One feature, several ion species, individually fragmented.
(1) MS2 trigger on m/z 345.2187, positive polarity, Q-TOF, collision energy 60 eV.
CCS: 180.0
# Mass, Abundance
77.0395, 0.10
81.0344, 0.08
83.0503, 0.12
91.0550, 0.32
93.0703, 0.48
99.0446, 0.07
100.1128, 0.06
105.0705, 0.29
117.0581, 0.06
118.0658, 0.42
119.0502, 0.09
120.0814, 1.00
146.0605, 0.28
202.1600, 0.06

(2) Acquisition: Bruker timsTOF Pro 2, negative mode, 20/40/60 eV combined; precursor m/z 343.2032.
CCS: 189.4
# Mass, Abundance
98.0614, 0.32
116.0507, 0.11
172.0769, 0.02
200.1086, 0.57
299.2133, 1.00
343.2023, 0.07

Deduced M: 344.2114 from 345.2187 as [M+H]+; 344.2105 from 343.2032 as [M-H]-.
Give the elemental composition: C20H28N2O3. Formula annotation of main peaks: from the [M-H]- precursor, 299.2133 C19H27N2O-; 200.1086 C13H14NO-; 116.0507 C8H6N-; 98.0614 C5H8NO-. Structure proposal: CC1CCCCN1Cc1ccccc1CNC(=O)C1(C(=O)O)CCC1. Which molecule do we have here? 1-[({2-[(2-methylpiperidin-1-yl)methyl]phenyl}methyl)carbamoyl]cyclobutane-1-carboxylic acid.
